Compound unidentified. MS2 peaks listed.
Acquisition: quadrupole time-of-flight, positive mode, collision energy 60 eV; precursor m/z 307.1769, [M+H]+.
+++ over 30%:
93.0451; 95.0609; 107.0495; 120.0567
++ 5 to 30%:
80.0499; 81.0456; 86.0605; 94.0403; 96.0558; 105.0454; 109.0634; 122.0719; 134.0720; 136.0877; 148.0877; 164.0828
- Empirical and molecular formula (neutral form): C15H22N4O3
- Does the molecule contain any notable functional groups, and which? amide; aniline nitrogen; morpholine; pyrimidine
- Structure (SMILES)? CCOC1(C)CC1NC(=O)c1ccnc(N2CCOCC2)n1
